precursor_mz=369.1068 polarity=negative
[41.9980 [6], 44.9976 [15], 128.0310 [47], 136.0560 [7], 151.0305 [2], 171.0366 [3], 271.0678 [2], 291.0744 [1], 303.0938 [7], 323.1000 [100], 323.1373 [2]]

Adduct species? [M+HCOO]-. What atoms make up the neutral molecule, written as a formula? C16H15F3N2O2. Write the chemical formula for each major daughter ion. 323.1000 C16H14F3N2O2-; 303.0938 C16H13F2N2O2-; 41.9980 CNO-. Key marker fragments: 41.9980 = cyanate. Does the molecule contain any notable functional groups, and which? methoxy, urea, benzene ring, aryl fluoride. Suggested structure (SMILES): COC(CNC(=O)Nc1c(F)cccc1F)c1cccc(F)c1. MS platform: Orbitrap ID-X. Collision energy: NCE 20%.
